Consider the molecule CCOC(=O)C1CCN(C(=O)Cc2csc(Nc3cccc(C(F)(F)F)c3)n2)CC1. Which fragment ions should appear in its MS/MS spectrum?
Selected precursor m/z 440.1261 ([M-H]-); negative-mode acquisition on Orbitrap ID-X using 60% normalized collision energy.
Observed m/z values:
MODERATE (5–30 %) at m/z 128.071 283.016.
INTENSE (> 30 %) at m/z 185.033.
